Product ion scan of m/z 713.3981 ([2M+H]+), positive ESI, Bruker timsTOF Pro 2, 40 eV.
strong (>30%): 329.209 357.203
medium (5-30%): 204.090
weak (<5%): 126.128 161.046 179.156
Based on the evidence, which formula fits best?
C18H24N6O2
Please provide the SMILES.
Cn1nnc2cc(C(=O)N3CCNC(=O)C3CC3CCCCC3)cnc21
